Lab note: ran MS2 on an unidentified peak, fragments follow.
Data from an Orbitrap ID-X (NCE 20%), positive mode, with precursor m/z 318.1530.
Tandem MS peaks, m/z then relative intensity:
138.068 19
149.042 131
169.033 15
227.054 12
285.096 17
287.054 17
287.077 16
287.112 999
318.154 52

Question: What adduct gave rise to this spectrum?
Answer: [M+H]+
Question: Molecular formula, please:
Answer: C18H23NO2S
Question: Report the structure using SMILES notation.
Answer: C(c1ccccc1Sc1ccc(OC)c(OC)c1)C(C)NC
